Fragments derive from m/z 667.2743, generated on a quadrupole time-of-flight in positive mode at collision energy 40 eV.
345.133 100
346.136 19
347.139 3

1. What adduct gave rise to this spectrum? [2M+Na]+
2. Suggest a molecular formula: C18H18N4O2
3. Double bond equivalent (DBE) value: 12
